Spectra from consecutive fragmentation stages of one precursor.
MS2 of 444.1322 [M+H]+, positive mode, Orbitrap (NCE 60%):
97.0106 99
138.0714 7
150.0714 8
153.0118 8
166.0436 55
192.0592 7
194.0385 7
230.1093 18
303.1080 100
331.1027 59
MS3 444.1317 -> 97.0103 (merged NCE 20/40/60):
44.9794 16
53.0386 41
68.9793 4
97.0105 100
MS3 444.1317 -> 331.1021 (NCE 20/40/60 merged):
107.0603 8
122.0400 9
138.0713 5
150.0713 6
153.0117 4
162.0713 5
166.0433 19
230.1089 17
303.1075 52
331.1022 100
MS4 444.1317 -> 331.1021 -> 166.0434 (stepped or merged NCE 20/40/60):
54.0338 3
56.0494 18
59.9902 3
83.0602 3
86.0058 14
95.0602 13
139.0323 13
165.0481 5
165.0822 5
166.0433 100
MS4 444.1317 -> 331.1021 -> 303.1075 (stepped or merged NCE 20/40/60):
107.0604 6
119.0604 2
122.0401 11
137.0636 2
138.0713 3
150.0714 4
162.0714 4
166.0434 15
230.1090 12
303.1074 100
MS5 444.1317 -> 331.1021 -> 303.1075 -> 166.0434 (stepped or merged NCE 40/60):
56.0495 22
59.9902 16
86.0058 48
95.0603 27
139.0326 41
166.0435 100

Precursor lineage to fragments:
C21H23FN5OS2+ -(C16H18FN5OS)-> C5H5S+
C21H23FN5OS2+ -(C5H7NS)-> C16H16FN4OS+ -(C9H8FNO)-> C7H8N3S+
C21H23FN5OS2+ -(C5H7NS)-> C16H16FN4OS+ -(CO)-> C15H16FN4S+ -(C8H8FN)-> C7H8N3S+
{"formula": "C21H22FN5OS2", "smiles": "O=C(CSc1cc(N2CCN(c3ccccc3F)CC2)ncn1)NCc1cccs1"}
